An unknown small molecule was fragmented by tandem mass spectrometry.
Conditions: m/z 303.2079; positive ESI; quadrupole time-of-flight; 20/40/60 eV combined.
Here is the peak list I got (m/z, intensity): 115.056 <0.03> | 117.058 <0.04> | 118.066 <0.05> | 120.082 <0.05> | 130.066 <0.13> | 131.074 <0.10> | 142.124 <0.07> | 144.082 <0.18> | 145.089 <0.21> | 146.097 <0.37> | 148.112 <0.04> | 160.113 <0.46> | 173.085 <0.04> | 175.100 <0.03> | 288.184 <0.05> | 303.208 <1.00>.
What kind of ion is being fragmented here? [M+H]+. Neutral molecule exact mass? 302.1994. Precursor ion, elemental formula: C18H27N2O2+. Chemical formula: C18H26N2O2. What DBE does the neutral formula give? 7. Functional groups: amide; aniline nitrogen; benzene ring. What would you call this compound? N,N-dimethyl-4-[1-(6-methyl-1,4-oxazepane-4-carbonyl)cyclopropyl]aniline. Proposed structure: CC1COCCN(C(=O)C2(c3ccc(N(C)C)cc3)CC2)C1.
